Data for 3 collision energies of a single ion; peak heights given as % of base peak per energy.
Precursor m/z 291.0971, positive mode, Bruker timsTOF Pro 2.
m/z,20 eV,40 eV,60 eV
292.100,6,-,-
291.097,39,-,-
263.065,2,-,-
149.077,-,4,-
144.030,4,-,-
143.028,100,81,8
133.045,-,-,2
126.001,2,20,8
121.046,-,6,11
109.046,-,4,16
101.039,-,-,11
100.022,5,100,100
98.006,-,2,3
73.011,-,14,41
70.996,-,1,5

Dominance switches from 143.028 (C5H7N2OS+) to 100.022 (C4H6NS+) across the collision energy range.
Q: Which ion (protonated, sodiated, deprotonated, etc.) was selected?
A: [M+H]+
Q: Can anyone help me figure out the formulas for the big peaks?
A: 143.028 C5H7N2OS+, 126.001 C5H4NOS+, 121.046 C8H6F+, 109.046 C7H6F+, 100.022 C4H6NS+
Q: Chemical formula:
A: C15H15FN2OS
Q: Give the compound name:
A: N-[1-(4-fluorophenyl)cyclobutyl]-4-methyl-1,3-thiazole-5-carboxamide
Q: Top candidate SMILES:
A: c1(C(=O)NC2(c3ccc(F)cc3)CCC2)scnc1C
